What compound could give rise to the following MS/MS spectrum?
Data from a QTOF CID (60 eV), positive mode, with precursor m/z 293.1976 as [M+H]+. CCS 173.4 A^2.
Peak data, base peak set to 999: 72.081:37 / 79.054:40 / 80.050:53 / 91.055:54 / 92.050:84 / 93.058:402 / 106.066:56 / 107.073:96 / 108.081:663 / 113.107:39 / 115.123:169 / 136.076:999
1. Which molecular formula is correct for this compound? C15H24N4O2
2. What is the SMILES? CCN1CCN(C(=O)NCc2c(C)cc(C)[nH]c2=O)CC1
